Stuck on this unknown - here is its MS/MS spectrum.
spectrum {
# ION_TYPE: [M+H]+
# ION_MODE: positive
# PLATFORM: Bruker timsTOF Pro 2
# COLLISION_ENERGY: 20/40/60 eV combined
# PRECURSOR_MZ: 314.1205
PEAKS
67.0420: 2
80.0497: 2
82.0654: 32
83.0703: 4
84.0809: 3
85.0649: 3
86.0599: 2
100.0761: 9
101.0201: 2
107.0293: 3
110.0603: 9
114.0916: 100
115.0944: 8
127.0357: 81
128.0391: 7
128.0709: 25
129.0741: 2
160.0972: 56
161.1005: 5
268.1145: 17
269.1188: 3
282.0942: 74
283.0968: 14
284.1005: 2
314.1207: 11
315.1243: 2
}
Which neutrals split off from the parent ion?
CH4O (methanol) to 282.0942
Provide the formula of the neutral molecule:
C15H17F2NO4
Deduced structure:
c1(CC(=O)N2CCCC2(COC)C(=O)O)c(F)cccc1F
